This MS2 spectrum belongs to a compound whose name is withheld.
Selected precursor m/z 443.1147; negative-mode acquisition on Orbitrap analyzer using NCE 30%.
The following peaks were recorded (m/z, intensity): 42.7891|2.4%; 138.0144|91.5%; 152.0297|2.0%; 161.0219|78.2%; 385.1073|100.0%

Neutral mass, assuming [M-H]-: 443.1147 + 1.0073 = 444.1220 Da.
151 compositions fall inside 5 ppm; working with C21H23F3O5S (+0.3 ppm; RDBE 9).
Annotated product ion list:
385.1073 C19H20F3O3S-, loss of C2H2O2
161.0219 C7H4F3O-, loss of C14H18O4S
138.0144 C7H6OS-, loss of C14H16F3O4
Possible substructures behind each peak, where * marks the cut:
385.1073 *Oc1ccc(SCC(COc2ccc(C(F)(F)F)cc2)OCC)cc1C
161.0219 *Oc1ccc(C(F)(F)F)cc1
138.0144 *Oc1ccc(S*)cc1C
Top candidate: Seladelpar, C21H23F3O5S, SMILES CCOC(COc1ccc(C(F)(F)F)cc1)CSc1ccc(OCC(=O)O)c(C)c1
